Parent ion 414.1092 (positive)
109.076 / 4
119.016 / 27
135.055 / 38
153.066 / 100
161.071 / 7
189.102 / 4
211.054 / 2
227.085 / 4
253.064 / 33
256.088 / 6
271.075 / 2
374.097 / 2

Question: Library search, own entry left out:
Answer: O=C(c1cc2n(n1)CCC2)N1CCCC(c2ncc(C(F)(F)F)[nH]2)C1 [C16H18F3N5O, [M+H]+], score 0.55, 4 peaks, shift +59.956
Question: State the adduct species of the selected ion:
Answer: [M+H]+
Question: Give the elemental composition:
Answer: C18H18F3N3O3S
Question: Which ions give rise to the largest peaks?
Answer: 256.088 C14H11FN3O+, 253.064 C11H13N2O3S+, 227.085 C10H15N2O2S+, 189.102 C11H13N2O+, 161.071 C9H9N2O+, 135.055 C7H7N2O+, 119.016 C4H7O2S+, 109.076 C6H9N2+
Question: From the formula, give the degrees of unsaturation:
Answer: 10
Question: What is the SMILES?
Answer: O=C(Nc1ccccc1C(F)(F)F)c1c2c(nn1C1CCS(=O)(=O)C1)CCC2
Question: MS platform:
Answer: Orbitrap ID-X
Question: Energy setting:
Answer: NCE 45
